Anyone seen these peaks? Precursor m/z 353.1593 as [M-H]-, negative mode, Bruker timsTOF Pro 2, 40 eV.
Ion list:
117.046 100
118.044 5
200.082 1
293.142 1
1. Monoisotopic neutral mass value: 354.1667
2. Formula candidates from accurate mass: C17H21F3N4O (-0.5 ppm), C12H27FN6OS2 (-1.7 ppm), C10H18F4N10 (+3.9 ppm), C15H23FN6OS (+7.8 ppm); 55 CHNOPSFCl formulas within 10 ppm
3. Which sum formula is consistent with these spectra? C17H21F3N4O
4. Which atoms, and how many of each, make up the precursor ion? C17H20F3N4O-
5. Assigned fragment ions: 117.046 C7H5N2-
6. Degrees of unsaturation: 8
7. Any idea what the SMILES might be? O=C(NCCCn1cnc2ccccc21)N1CCCC(C(F)(F)F)C1
